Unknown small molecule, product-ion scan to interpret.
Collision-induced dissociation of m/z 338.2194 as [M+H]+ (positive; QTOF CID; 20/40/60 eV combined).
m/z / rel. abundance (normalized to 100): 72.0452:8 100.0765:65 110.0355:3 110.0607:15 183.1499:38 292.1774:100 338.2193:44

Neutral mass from [M+H]+: 338.2194 - 1.0073 = 337.2121 Da.
Of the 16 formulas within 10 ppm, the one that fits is C16H27N5O3 (+2.2 ppm, RDBE 6).
Observed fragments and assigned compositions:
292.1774 C14H22N5O2+, loss of ethanol (C2H6O)
183.1499 C10H19N2O+, loss of C6H9N3O2
110.0607 C6H8NO+, loss of C10H20N4O2
100.0765 C5H10NO+, loss of C11H18N4O2
72.0452 C3H6NO+, loss of C13H22N4O2
Structural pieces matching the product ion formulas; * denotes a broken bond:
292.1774 *C(=O)c1ncn(C2CCN(C(=O)N(CC)CC)CC2)c1N
183.1499 *C1CCN(C(=O)N(CC)CC)CC1
110.0607 *C(=O)N1CCC(*)CC1
100.0765 *C(=O)N(CC)CC
The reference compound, CCOC(=O)c1ncn(C2CCN(C(=O)N(CC)CC)CC2)c1N, has the formula C16H27N5O3.
